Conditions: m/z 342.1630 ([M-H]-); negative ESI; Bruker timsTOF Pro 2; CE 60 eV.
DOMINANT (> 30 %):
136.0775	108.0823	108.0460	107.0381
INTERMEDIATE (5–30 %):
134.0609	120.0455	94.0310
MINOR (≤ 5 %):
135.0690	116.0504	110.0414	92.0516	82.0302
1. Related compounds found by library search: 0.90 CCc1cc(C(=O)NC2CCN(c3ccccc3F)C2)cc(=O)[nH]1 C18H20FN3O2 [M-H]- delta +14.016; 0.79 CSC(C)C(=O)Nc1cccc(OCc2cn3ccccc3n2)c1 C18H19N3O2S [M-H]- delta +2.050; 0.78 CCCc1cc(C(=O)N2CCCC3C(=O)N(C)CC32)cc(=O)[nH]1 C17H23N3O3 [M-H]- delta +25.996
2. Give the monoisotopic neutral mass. 343.1696
3. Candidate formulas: C19H22FN3O2 (+2.0 ppm), C14H23ClFN7 (+4.4 ppm), C16H26FN3O2S (-7.9 ppm), C17H21F4N3 (+9.1 ppm); 46 CHNOPSFCl formulas within 10 ppm
4. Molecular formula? C19H22FN3O2
5. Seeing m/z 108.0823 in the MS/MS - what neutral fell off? C12H11FN2O2
6. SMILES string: CCCc1cc(C(=O)NC2CCN(c3ccccc3F)C2)cc(=O)[nH]1
